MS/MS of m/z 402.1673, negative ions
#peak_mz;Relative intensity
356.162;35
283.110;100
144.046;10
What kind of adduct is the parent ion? [M+HCOO]-. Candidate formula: C19H23N3O4. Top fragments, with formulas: 356.162 C19H22N3O4-; 283.110 C16H15N2O3-; 144.046 C9H6NO-. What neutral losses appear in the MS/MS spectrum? CH2O2 (formic acid from the adduct) to 356.162. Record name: 2-{3-hydroxy-1-[2-(1-oxo-1,2-dihydroisoquinolin-2-yl)acetyl]piperidin-3-yl}-N-methylacetamide. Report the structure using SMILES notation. CNC(=O)CC1(O)CCCN(C(=O)Cn2ccc3ccccc3c2=O)C1. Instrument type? Bruker timsTOF Pro 2. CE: 20 eV. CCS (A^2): 197.6.
